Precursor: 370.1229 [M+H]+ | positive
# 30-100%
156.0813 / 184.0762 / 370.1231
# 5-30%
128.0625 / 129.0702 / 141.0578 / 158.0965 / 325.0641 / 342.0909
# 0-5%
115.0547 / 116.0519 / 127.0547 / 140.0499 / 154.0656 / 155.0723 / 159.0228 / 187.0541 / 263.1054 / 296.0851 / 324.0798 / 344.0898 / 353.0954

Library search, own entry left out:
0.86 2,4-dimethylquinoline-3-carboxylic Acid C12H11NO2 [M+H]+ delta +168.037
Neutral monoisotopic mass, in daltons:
369.1147
Candidate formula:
C19H19N3O3S
Write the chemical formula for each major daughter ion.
342.0909 C17H16N3O3S+; 325.0641 C17H13N2O3S+; 184.0762 C12H10NO+; 158.0965 C11H12N+; 156.0813 C11H10N+
Losses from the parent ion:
C2H4 (ethylene) to 342.0909
Any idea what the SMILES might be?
CCOC(=O)c1sc(NC(=O)c2cc3cc(C)ccc3nc2C)nc1C
MS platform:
Bruker timsTOF Pro 2
Collision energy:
stepped 20/40/60 eV
Collision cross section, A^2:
194.7
